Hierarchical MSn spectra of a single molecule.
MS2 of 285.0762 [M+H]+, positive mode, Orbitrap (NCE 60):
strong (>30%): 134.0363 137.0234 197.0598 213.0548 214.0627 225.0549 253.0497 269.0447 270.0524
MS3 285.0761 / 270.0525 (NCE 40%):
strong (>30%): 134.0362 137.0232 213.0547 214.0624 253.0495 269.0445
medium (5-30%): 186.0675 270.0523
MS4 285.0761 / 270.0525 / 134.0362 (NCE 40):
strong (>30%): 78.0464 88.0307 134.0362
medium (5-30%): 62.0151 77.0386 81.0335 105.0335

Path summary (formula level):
C16H13O5+, minus CH3 gives C15H10O5+, minus C7H4O3 gives C8H6O2+
Neutral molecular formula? C16H12O5. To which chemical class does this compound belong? Isoflavonoids. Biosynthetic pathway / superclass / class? Shikimates and Phenylpropanoids > Isoflavonoids > Isoflavones. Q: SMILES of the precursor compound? COc1cc(-c2coc3cc(O)ccc3c2=O)ccc1O. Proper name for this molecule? 3'-Methoxydaidzein. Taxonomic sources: Dalbergia odorifera, Tephrosia purpurea and 5 more.
